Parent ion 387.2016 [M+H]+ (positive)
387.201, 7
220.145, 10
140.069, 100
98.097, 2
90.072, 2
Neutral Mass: 386.1930
Candidate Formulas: C13H23FN10O3 (+1.2 ppm), C18H25F3N4O2 (+3.5 ppm), C12H28ClFN8O3 (-3.5 ppm), C16H30N6OS2 (+5.4 ppm), C10H27FN10O3S (-7.5 ppm); 79 CHNOPSFCl formulas within 10 ppm
Formula: C18H25F3N4O2
Groups: amide; tertiary amine; pyridine; piperidine; trifluoromethyl
Name: N-[(1-{2-[methyl(2,2,2-trifluoroethyl)amino]propanoyl}piperidin-4-yl)methyl]pyridine-2-carboxamide
Smiles: CC(C(=O)N1CCC(CNC(=O)c2ccccn2)CC1)N(C)CC(F)(F)F
Instrument: Bruker timsTOF Pro 2
Collision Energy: stepped 20/40/60 eV
Ccs: 183.7
